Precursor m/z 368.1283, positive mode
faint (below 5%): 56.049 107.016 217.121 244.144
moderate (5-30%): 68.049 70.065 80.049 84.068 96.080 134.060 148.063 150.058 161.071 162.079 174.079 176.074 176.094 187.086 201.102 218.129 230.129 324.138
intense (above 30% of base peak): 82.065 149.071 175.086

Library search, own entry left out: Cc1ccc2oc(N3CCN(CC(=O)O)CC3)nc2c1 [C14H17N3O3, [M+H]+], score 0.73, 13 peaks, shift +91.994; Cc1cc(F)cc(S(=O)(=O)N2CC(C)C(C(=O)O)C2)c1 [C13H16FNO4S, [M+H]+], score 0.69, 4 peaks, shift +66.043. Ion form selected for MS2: [M+H]+. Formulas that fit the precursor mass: C12H24ClF2NO7 (+0.2 ppm), C16H18F5NO3 (+0.9 ppm), C16H21N3O5S (+2.3 ppm); 48 CHNOPSFCl formulas within 5 ppm. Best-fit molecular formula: C16H21N3O5S. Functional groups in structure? carboxylic acid, sulfone, tertiary amine, benzene ring, piperazine. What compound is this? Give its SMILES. Cc1ccc2oc(N3CCN(CCS(=O)(=O)CC(=O)O)CC3)nc2c1. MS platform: Orbitrap ID-X. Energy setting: NCE 45.
